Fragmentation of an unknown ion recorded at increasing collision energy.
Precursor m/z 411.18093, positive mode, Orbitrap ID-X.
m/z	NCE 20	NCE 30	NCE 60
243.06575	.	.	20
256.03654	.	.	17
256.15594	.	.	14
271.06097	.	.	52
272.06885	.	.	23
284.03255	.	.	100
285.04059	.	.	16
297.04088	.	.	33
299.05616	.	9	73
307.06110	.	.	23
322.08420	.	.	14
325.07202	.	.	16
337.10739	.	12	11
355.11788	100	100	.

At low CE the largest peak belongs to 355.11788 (C20H19O6+); by high CE, 284.03255 (C15H8O6+) is largest.
Adduct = [M+H-H2O]+
Fragments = 355.11788 C20H19O6+, 337.10739 C20H17O5+, 325.07202 C18H13O6+, 322.08420 C19H14O5+, 307.06110 C18H11O5+, 299.05616 C16H11O6+, 297.04088 C16H9O6+, 285.04059 C15H9O6+
Formula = C24H28O7
Smiles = COc1c(O)cc2oc3cc(O)c(CC=C(C)C)c(O)c3c(=O)c2c1CCC(C)(C)O
Name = Garcinone d
Main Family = Clusiaceae
